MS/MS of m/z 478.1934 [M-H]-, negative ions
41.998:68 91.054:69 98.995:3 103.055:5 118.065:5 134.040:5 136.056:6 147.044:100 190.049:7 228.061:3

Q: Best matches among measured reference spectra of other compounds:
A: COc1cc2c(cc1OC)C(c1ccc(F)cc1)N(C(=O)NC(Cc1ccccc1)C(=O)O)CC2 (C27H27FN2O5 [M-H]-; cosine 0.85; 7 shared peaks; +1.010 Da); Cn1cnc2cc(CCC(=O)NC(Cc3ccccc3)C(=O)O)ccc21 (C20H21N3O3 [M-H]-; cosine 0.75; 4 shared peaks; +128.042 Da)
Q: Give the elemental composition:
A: C27H27F2N3O3
Q: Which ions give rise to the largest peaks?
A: 190.049 C10H8NO3-; 91.054 C7H7-; 41.998 CNO-
Q: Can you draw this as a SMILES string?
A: O=C(O)C(Cc1ccccc1)NC(=O)N1CCN(C(c2ccc(F)cc2)c2ccc(F)cc2)CC1
Q: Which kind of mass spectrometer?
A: Orbitrap ID-X
Q: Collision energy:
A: NCE 60
